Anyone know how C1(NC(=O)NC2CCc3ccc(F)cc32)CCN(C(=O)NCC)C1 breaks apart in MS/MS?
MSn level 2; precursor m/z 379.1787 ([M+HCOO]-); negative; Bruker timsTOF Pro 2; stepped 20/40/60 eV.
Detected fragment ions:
  (379.1776, 3)
  (333.1733, 43)
  (262.1371, 100)
  (150.0744, 3)
  (150.0694, 2)
  (148.0559, 4)
  (111.0563, 8)
CCS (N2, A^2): 194.2
